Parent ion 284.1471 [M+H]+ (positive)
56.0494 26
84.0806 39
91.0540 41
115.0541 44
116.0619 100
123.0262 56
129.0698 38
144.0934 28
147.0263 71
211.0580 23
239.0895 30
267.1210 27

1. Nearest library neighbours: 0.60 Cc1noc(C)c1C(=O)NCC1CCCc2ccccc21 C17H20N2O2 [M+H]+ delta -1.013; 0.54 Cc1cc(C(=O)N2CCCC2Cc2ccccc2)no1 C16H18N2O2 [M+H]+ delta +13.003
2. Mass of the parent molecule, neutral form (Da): 283.1395
3. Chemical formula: C18H21NS
4. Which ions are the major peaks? 147.0263 C9H7S+; 123.0262 C7H7S+; 116.0619 C9H8+
5. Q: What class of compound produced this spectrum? Organoheterocyclic compounds > Piperidines > Phenylpiperidines
6. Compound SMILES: Cc1ccc(Sc2ccccc2C2CCNCC2)cc1
7. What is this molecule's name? Tedatioxetine
8. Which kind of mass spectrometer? Orbitrap ID-X
9. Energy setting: NCE 45
